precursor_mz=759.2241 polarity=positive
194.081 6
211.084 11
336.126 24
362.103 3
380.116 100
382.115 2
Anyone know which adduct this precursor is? [2M+H]+. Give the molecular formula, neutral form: C18H21NO6S. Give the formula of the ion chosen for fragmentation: C36H43N2O12S2+. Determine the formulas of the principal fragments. 380.116 C18H22NO6S+; 336.126 C17H22NO4S+; 194.081 C10H12NO3+. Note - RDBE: 9. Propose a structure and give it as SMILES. OCCCOc1cc(C(=O)O)ccc1NS(=O)(=O)c1ccc(CC)cc1. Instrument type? Bruker timsTOF Pro 2. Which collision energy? 20 eV. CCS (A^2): 268.2.
